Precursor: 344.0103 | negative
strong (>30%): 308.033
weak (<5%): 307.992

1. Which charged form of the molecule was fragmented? [M+Cl]-
2. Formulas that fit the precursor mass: C7H11F4N3O4S (+0.8 ppm), C9H15ClF3NO3S (-1.4 ppm), C14H12ClNO5 (+1.6 ppm), C15H8ClN5O (-2.7 ppm), C8H4F5N7O (+3.7 ppm); 36 CHNOPSFCl formulas within 5 ppm
3. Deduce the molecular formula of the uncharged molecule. C14H12ClNO5
4. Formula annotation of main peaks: 308.033 C14H11ClNO5-
5. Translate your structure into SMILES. COc1ccc(NC(=O)c2cc(=O)c(OC)co2)cc1Cl
6. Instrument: Orbitrap ID-X
7. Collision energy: NCE 15%
